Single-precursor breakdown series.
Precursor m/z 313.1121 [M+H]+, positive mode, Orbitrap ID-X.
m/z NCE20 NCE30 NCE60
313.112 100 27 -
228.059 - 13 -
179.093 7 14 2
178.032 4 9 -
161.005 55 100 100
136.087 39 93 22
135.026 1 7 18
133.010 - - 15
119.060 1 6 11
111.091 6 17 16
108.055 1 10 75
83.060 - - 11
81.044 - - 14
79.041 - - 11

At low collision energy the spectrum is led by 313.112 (C16H17N4OS+); at high energy, 161.005 (C9H5OS+) takes over.
Which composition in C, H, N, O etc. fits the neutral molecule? C16H16N4OS
Deduced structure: CCn1ncc(C=NNC(=O)c2csc3ccccc23)c1C
Identified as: N'-[(E)-(1-ethyl-5-methyl-1H-pyrazol-4-yl)methylidene]-1-benzothiophene-3-carbohydrazide
